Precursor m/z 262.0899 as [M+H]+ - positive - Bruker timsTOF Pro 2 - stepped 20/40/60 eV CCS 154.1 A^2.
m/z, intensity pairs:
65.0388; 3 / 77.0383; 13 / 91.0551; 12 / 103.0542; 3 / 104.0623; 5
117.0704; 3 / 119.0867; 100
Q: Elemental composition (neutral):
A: C14H15NO2S
Q: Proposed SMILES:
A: c1c(C)ccc(C)c1CS(=O)(=O)c1ccccn1
Q: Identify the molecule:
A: 2-[(2,5-dimethylphenyl)methanesulfonyl]pyridine
